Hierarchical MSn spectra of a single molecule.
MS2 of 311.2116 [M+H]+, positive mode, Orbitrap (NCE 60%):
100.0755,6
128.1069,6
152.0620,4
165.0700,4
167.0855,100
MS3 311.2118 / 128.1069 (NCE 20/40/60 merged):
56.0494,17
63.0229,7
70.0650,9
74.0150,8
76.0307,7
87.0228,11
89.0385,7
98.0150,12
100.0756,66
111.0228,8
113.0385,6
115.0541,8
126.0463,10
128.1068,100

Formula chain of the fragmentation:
C20H27N2O+, minus C13H13N gives C7H14NO+
FORMULA: C20H26N2O
SMILES: c1ccc(-c2ccc(CNCCCN3CCOCC3)cc2)cc1
NAME: N-(biphenyl-4-ylmethyl)-3-(morpholin-4-yl)propan-1-amine
